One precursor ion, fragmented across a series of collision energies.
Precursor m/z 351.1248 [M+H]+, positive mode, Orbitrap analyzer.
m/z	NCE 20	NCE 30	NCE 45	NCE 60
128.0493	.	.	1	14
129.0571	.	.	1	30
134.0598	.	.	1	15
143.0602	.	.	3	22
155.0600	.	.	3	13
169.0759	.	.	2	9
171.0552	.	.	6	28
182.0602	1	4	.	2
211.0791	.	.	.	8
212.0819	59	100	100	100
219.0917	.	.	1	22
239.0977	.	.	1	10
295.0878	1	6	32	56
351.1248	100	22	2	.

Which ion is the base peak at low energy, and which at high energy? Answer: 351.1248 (C19H16FN4O2+) and 212.0819 (C12H10N3O+), respectively.
formula: C19H15FN4O2
smiles: Cc1nnc(-c2ccc3ccn(CC(=O)Nc4ccccc4F)c3c2)o1
